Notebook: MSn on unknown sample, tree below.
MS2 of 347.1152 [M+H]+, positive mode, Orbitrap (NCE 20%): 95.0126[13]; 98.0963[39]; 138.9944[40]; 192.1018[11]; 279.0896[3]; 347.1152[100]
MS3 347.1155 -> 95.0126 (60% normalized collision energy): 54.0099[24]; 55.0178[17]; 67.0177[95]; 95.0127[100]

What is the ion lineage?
C18H20ClN2O3+ -(C13H17ClN2O)-> C5H3O2+
Question: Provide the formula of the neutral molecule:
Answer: C18H19ClN2O3
Question: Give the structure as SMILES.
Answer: O=C(NCC1CCN(C(=O)c2ccoc2)CC1)c1ccccc1Cl
